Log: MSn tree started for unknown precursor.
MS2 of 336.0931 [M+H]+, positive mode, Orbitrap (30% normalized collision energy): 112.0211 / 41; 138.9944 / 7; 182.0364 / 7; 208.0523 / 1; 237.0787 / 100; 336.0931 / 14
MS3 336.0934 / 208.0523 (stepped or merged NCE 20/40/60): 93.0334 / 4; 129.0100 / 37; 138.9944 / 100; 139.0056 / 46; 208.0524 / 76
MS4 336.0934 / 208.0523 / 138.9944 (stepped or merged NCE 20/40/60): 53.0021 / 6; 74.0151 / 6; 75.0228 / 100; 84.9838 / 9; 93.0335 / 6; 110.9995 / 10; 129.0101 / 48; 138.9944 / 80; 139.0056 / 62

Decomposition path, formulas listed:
C16H19ClN3OS+, minus C5H8N2S gives C11H11ClNO+, minus C4H7N gives C7H4ClO+
Which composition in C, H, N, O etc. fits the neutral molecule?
C16H18ClN3OS
Molecular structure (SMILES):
c1ccc(Cl)cc1C(=O)N1CCN(Cc2nc(C)cs2)CC1
